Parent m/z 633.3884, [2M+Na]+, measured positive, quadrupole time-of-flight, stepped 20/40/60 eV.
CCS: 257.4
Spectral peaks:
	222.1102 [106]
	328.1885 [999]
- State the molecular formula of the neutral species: C18H27NO3
- What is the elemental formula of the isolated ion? C36H54N2NaO6+
- Exercise: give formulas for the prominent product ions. 328.1885 C18H27NNaO3+, 222.1102 C10H17NNaO3+
- Index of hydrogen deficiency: 6
- Predicted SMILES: C#CCC1(COC(=O)CC(C)NC(=O)C2CCCC2)CCC1
